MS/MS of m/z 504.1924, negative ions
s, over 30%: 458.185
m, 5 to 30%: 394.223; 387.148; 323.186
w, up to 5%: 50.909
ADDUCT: [M+HCOO]-
CANDIDATE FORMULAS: C20H23F2N9O2 (-0.2 ppm), C22H29N5O4S (+0.4 ppm), C17H36Cl2N5O3P (+2.0 ppm), C15H26F5N9S (-2.2 ppm), C20H31F5NO3P (-4.3 ppm); 88 CHNOPSFCl formulas within 5 ppm
FORMULA: C22H29N5O4S
NEUTRAL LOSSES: CH2O2 (formic acid from the adduct) to 458.185
SMILES: CCNC(=O)Nc1ccc(-c2nc(N3CCOCC3C)c3c(n2)C(C)(C)S(=O)(=O)C3)cc1
INSTRUMENT: Orbitrap ID-X
COLLISION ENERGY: 20% (normalized)
